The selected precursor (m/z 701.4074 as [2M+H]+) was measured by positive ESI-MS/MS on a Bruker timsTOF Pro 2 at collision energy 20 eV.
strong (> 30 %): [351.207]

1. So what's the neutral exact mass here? 350.1994
2. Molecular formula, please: C22H26N2O2
